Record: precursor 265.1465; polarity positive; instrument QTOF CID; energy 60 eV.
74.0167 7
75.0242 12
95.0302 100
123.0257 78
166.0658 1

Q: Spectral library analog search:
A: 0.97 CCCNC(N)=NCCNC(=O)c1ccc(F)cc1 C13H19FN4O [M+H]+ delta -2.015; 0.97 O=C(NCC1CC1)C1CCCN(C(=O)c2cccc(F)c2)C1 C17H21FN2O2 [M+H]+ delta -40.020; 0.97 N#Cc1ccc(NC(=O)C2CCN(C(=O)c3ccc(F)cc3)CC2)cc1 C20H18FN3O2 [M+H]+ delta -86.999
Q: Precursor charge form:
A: [M+H]+
Q: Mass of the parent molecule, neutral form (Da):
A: 264.1386
Q: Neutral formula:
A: C13H17FN4O
Q: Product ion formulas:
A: 123.0257 C7H4FO+, 95.0302 C6H4F+
Q: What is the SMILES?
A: C=CCNC(N)=NCCNC(=O)c1ccc(F)cc1
